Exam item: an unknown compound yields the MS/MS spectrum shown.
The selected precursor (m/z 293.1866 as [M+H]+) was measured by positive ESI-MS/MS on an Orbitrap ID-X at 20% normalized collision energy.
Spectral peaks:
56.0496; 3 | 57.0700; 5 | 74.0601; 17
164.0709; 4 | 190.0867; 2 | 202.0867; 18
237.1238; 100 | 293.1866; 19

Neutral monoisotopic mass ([M+H]+): 293.1866 - 1.0073 = 292.1793 Da
Note: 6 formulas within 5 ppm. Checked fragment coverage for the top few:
C9H24N8OS -0.2 ppm, 17%
C16H24N2O3 +2.2 ppm, 88%
C14H26F2N2S +2.9 ppm, 73%
Peak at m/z 74.0601: consistent with C3H8NO+ from C16H24N2O3, impossible for C14H26F2N2S.
C16H24N2O3 explains the most fragment signal, so it is taken as the formula (+2.2 ppm, 6 rings plus double bonds).
Explaining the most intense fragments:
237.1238 C12H17N2O3+, loss of butene (C4H8)
202.0867 C12H12NO2+, loss of C4H13NO
164.0709 C9H10NO2+, loss of C7H15NO
74.0601 C3H8NO+, loss of C13H17NO2
57.0700 C4H9+, loss of C12H16N2O3; butyl cation
Fragment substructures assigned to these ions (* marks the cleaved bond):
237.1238 *NCC(O)COc1cccc2c1CCC(=O)N2
202.0867 *CC(*)COc1cccc2c1CCC(=O)N2
164.0709 *Oc1cccc2c1CCC(=O)N2
74.0601 *CC(O)CN*
We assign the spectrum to Carteolol, formula C16H24N2O3, SMILES CC(C)(C)NCC(O)COc1cccc2c1CCC(=O)N2.
